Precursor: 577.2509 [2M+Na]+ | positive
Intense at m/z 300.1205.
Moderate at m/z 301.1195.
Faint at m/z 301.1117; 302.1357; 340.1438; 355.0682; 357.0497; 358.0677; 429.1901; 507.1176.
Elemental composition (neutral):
C15H19NO4
Note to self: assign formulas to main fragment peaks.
300.1205 C15H19NNaO4+
Which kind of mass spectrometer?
Bruker timsTOF Pro 2
Collision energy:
20 eV
CCS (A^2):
220.2
